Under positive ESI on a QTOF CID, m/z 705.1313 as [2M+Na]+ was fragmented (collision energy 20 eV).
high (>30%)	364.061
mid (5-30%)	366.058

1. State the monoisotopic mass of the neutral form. 341.0709
2. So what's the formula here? C13H15F4NO3S
